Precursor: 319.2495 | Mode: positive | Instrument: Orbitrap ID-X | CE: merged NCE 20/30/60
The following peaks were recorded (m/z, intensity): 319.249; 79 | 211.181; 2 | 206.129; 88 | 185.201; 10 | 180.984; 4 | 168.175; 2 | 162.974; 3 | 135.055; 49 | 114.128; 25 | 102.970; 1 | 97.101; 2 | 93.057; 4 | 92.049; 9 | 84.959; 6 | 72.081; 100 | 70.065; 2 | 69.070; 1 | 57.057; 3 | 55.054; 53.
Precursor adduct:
[M+H]+
Neutral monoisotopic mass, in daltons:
318.2420
Fragmentation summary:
206.129 C11H16N3O+; 185.201 C11H25N2+; 135.055 C7H7N2O+; 114.128 C7H16N+; 93.057 C6H7N+; 92.049 C6H6N+; 72.081 C4H10N+; 55.054 C4H7+
m/z 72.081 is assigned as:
C4H10N+
Which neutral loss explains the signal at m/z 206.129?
C7H15N
Which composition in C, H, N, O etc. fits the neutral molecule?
C18H30N4O
What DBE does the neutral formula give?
6
Predicted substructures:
tertiary amine, urea, pyridine, piperidine
What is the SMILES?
CC1CC(C)CN(C(C)(C)CNC(=O)NCc2cccnc2)C1
